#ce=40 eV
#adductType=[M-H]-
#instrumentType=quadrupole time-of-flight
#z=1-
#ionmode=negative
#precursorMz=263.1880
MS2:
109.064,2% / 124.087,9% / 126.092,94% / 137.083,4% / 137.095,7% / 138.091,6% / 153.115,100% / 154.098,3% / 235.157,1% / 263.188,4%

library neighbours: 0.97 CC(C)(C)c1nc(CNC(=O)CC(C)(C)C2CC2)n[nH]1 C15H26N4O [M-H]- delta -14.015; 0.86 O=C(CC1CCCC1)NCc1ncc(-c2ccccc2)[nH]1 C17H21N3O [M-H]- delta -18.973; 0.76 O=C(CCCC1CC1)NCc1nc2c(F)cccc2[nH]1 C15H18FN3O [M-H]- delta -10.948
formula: C14H24N4O
fragments: 153.115 C7H13N4-, 138.091 C8H12NO-, 137.083 C6H9N4-, 126.092 C7H12NO-, 124.087 C6H10N3-
rdbe: 5
smiles: n1c(CNC(=O)CCC2CCC2)n[nH]c1C(C)(C)C
